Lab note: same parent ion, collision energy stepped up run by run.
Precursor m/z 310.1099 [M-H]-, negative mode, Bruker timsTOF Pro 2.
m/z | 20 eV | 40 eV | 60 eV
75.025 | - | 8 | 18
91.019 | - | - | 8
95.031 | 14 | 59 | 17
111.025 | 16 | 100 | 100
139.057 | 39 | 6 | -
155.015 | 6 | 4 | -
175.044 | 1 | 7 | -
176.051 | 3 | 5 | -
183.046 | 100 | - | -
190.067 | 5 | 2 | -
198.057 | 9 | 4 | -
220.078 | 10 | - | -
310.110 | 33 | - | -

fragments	139.057 C8H8FO-; 111.025 C6H4FO-; 95.031 C6H4F-; 75.025 C6H3-
formula	C15H18FNO5
smiles	O=C(O)CC1CN(C(=O)c2cccc(F)c2OCC)CCO1
name	2-[4-(2-ethoxy-3-fluorobenzoyl)morpholin-2-yl]acetic acid
